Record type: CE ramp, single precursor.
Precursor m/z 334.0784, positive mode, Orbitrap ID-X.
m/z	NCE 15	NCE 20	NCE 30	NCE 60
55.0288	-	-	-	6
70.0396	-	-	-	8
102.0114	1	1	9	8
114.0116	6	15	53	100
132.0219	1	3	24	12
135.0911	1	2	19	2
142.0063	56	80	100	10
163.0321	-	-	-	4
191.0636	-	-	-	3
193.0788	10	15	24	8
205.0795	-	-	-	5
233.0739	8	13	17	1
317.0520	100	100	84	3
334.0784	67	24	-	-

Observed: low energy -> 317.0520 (C14H13N4OS2+) base peak; high energy -> 114.0116 (C3H4N3S+) base peak.
- What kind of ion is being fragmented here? [M+H]+
- Assign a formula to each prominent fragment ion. 317.0520 C14H13N4OS2+, 233.0739 C12H13N2OS+, 193.0788 C10H13N2S+, 142.0063 C4H4N3OS+, 114.0116 C3H4N3S+
- Give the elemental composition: C14H15N5OS2
- Proposed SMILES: O=C(CSc1ncn[nH]1)Nc1sc2c(c1C#N)CCC(C)C2
